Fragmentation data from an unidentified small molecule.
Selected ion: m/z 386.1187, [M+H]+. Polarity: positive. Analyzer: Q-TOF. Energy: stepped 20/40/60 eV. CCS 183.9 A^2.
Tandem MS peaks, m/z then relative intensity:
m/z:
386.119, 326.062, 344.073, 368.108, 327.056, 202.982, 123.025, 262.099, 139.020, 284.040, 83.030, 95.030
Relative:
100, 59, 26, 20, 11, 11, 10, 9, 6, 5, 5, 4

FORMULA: C16H20FN3O5S
RDBE: 8
GROUPS: carboxylic acid; sulfonamide; urea; benzene ring; piperidine; aryl fluoride
SMILES: CC(C)N1C(=O)NC2CN(S(=O)(=O)c3ccc(C(=O)O)cc3F)CCC21
